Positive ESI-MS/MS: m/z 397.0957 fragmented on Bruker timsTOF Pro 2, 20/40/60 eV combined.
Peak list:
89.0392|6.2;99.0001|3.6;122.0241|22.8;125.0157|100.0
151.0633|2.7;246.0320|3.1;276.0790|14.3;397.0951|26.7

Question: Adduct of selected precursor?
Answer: [M+H]+
Question: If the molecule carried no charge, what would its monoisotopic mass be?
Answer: 396.0877
Question: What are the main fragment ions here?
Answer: 246.0320 C13H9ClNO2+, 125.0157 C7H6Cl+, 122.0241 C6H4NO2+, 89.0392 C7H5+
Question: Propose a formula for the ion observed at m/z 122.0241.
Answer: C6H4NO2+
Question: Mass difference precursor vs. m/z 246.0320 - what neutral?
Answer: C8H9NO2
Question: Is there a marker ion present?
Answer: 125.0157 = chlorobenzyl
Question: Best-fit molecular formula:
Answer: C21H17ClN2O4
Question: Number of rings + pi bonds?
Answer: 14
Question: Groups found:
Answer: amide; benzene ring; pyridine; aryl chloride
Question: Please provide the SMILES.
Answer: O=C(Nc1cccc2c1OCCO2)c1ccc(=O)n(Cc2ccccc2Cl)c1
